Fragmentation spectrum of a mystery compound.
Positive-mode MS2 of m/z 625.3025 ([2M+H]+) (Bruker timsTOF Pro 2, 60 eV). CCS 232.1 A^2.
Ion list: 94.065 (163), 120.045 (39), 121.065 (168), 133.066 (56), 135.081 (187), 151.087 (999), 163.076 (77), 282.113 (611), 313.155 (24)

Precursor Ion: C36H41N4O6+
Fragments: 282.113 C17H16NO3+, 163.076 C10H11O2+, 151.087 C8H11N2O+, 135.081 C9H11O+, 133.066 C9H9O+, 121.065 C8H9O+, 120.045 C7H6NO+, 94.065 C6H8N+
Formula: C18H20N2O3
Rdbe: 10
Smiles: CNC(=O)c1cccc(NC(=O)CCc2cccc(OC)c2)c1
